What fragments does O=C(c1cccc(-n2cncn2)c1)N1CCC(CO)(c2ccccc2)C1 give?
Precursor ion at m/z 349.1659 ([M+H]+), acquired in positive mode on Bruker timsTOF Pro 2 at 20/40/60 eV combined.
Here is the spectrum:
major (30-100%): m/z 144.0561, 172.0510, 349.1663
moderate (5-30%): m/z 90.0342, 117.0453, 145.0502, 201.0774, 331.1553
CCS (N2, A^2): 187.0
